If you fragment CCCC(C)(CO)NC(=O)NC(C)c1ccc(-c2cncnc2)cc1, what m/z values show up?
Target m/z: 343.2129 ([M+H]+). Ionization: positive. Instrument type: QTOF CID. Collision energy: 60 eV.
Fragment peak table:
strong (>30%): 105.0338 128.0624 129.0703 156.0799 168.0686 [C11H8N2+] 183.0924 [C12H11N2+]
medium (5-30%): 77.0386 [C6H5+] 115.0546 127.0547 154.0652 [C11H8N+] 155.0712 181.0767 [C12H9N2+]
CCS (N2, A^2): 186.8
